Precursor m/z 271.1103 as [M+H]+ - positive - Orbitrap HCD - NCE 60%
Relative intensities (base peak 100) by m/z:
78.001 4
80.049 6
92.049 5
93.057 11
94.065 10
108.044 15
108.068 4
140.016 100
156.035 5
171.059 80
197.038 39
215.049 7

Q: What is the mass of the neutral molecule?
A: 270.1038
Q: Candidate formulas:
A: C9H16F2N2O5 (+1.1 ppm), C14H19ClO3 (+2.8 ppm), C12H18N2O3S (-2.9 ppm), C12H15F5O (-4.7 ppm); 13 CHNOPSFCl formulas within 5 ppm
Q: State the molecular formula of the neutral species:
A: C12H18N2O3S
Q: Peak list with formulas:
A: 197.038 C8H9N2O2S+; 171.059 C7H11N2OS+; 140.016 C6H6NOS+
Q: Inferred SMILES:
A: CC(C)(C)OC(=O)Nc1ccc(S(C)(=N)=O)cc1
